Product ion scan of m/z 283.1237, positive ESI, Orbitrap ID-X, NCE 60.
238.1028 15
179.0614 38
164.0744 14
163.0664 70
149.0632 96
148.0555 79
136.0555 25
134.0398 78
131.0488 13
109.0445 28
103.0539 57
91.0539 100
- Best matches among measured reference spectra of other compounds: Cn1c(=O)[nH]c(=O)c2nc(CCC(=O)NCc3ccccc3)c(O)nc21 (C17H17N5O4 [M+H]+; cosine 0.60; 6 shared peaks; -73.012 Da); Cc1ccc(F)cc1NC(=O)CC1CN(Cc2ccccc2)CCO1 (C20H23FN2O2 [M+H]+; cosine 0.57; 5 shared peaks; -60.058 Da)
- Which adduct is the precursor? [M+H]+
- Possible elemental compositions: C17H15FN2O (-1.5 ppm), C9H17ClF2N6 (-2.5 ppm), C13H24Cl2O2 (+3.9 ppm), C8H18N4O7 (-4.0 ppm), C12H18N4O2S (+4.9 ppm); 15 CHNOPSFCl formulas within 5 ppm
- Neutral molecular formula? C17H15FN2O
- Which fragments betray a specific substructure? 109.0445 = fluorobenzyl, 91.0539 = benzyl/tropylium
- Key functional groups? lactam; benzene ring; aryl fluoride
- Inferred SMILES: CC1=NC(Cc2ccccc2)C(=O)Nc2ccc(F)cc21
